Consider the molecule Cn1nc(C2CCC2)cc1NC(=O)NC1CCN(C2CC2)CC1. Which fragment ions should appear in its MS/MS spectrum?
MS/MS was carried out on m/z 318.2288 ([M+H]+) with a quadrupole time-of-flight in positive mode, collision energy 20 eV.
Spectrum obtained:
strong (>30%): 141.1389 152.1189 167.1186 178.0980 318.2296
medium (5-30%): 124.1123
